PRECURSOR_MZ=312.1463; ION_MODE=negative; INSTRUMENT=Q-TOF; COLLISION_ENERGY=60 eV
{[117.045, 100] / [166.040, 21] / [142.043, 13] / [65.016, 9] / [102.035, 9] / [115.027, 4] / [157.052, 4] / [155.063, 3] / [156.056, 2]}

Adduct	[M-H]-
Formula	C16H19N5O2
Fragments	166.040 C10H4N3-; 102.035 C7H4N-
Groups	alcohol, nitrile, urea, benzene ring, pyrazole
Smiles	CCC(CO)NC(=O)Nc1cc(C)n(-c2cccc(C#N)c2)n1
